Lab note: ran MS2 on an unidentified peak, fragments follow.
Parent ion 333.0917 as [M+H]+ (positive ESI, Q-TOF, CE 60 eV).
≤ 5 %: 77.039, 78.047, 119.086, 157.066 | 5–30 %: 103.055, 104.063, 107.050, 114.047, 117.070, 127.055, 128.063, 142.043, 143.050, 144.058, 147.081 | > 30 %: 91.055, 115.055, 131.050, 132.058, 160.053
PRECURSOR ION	C16H17N2O4S+
FRAGMENTS	160.053 C10H8O2+; 144.058 C10H8O+; 132.058 C9H8O+; 131.050 C9H7O+; 127.055 C10H7+; 115.055 C9H7+; 104.063 C8H8+; 91.055 C7H7+
FORMULA	C16H16N2O4S
RDBE	10
SMILES	c1cccc(OC)c1C1CC1C(=O)NCc1nc(C(=O)O)cs1
NAME	2-({[2-(2-methoxyphenyl)cyclopropyl]formamido}methyl)-1,3-thiazole-4-carboxylic acid
